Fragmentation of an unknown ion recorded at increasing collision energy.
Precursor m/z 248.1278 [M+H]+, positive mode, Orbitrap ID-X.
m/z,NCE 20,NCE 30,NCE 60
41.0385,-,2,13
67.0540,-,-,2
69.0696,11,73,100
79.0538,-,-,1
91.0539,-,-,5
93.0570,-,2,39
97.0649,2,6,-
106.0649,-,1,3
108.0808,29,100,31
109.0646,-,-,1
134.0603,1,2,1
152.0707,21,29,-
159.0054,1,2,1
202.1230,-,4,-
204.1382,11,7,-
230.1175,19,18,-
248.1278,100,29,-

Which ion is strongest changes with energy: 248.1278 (C14H18NO3+) at the low end, 69.0696 (C5H9+) at the high end.
fragments	230.1175 C14H16NO2+; 204.1382 C13H18NO+; 152.0707 C8H10NO2+; 108.0808 C7H10N+; 93.0570 C6H7N+; 69.0696 C5H9+; 41.0385 C3H5+
formula	C14H17NO3
smiles	Cc1cc(NC(=O)C2CCCC2)ccc1C(=O)O
